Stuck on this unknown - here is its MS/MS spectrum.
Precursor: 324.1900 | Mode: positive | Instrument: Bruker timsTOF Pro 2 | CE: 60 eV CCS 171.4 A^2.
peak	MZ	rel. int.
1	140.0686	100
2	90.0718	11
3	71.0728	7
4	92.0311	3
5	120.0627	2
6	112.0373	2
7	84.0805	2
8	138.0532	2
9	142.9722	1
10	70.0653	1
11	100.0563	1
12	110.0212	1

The [M+H]+ assignment implies a neutral mass of 324.1900 - 1.0073 = 323.1827 Da.
Formula: C14H24F3N3O2, +2.0 ppm, RDBE 3 (one of 24 candidates at 10 ppm).
How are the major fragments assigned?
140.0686 C5H9F3N+, loss of C9H16N2O2
71.0728 C4H9N+, loss of C10H16F3N2O2
What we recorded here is 4-{2-[methyl(2,2,2-trifluoroethyl)amino]propanoyl}-3-(2-methylpropyl)piperazin-2-one, with formula C14H24F3N3O2 and SMILES CC(C)CC1C(=O)NCCN1C(=O)C(C)N(C)CC(F)(F)F.
